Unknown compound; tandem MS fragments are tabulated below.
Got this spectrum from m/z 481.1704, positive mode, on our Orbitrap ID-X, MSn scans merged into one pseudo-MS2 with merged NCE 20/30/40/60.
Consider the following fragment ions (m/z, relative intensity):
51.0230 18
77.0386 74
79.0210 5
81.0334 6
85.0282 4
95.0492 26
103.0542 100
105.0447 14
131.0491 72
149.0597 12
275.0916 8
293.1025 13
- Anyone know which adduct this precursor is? [M+H]+
- What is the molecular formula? C23H28O11
- Write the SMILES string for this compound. COC(=O)C1=CC(O)C(O)C(OC2OC(COC(=O)C=Cc3ccccc3)C(O)C(O)C2O)C1
